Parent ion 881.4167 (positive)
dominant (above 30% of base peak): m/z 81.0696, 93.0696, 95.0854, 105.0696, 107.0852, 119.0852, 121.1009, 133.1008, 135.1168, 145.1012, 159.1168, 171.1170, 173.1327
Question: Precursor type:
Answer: [M+H]+
Question: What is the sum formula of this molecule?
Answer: C44H64O18
Question: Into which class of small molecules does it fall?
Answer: Terpene glycosides
Question: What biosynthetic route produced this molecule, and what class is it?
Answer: Terpenoids; Triterpenoids; Oleanane triterpenoids
Question: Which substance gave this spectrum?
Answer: 22-Acetoxyglycyrrhizin
Question: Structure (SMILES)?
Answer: CC(=O)OC1CC(C)(C(=O)O)CC2C3=CC(=O)C4C5(C)CCC(OC6OC(C(=O)O)C(O)C(O)C6OC6OC(C(=O)O)C(O)C(O)C6O)C(C)(C)C5CCC4(C)C3(C)CCC12C
Question: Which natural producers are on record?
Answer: Glycyrrhiza inflata, Glycyrrhiza uralensis and others
Question: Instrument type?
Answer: Orbitrap ID-X
Question: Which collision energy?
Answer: 60% (normalized)
